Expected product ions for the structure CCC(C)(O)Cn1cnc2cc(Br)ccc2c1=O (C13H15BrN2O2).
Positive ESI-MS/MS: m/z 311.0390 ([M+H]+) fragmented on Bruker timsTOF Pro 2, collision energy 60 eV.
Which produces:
**+++ (>30%)** 224.967 [C8H6BrN2O+] 146.048 [C8H6N2O+] 207.940 [C8H3BrNO+] 169.961 197.955
**++ (5-30%)** 179.945 154.950 206.955 [C8H4BrN2+] 142.950 207.951 181.960 118.053 [C7H6N2+] 91.043 119.037 90.035 100.019
**+ (<5%)** 145.040 [C8H5N2O+] 92.026
